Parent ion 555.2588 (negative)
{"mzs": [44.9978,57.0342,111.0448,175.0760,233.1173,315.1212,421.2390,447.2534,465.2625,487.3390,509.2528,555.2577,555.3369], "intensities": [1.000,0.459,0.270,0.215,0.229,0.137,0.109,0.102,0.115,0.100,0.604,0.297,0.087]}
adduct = [M+HCOO]-
candidate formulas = C27H30N10O (+0.4 ppm), C30H38O7 (-2.3 ppm), C25H44ClFO5S (+4.7 ppm); 112 CHNOPSFCl formulas within 5 ppm
formula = C30H38O7
precursor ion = C31H39O9-
fragments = 509.2528 C30H37O7-, 465.2625 C29H37O5-, 315.1212 C18H19O5-, 233.1173 C14H17O3-, 175.0760 C11H11O2-, 111.0448 C6H7O2-, 57.0342 C3H5O-, 44.9978 CHO2-
neutral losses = CH2O2 (formic acid from the adduct) to 509.2528
class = Prenol lipids
smiles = C=C1C(=O)OC2CC(C)C3(O)C=C(C(C)=O)C4(CC3CC12)C(=O)OC1CC(C)C(CCC(C)=O)=CCC14
instrument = Orbitrap ID-X
collision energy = merged NCE 20/30/60
